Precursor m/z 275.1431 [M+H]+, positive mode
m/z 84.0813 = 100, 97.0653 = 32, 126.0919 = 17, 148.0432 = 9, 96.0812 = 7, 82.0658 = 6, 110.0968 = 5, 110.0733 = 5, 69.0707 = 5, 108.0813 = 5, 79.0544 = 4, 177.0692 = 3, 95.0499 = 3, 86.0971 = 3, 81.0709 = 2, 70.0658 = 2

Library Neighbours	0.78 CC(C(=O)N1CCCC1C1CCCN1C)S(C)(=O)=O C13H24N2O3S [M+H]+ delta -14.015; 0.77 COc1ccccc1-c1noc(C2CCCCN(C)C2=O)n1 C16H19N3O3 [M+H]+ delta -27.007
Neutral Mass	274.1351
Formula	C12H22N2O3S
Fragments	148.0432 C5H10NO2S+; 126.0919 C7H12NO+; 110.0968 C7H12N+; 110.0733 C7H10O+; 97.0653 C6H9O+; 96.0812 C6H10N+; 84.0813 C5H10N+; 82.0658 C5H8N+
Diagnostic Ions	84.0813 = tetrahydropyridinium (piperidine type)
Rdbe	3
Smiles	O=S(=O)(N1CCCCC1)N1CCC2(CCOC2)C1
Instrument	Bruker timsTOF Pro 2
Collision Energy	40 eV
Ccs	161.6
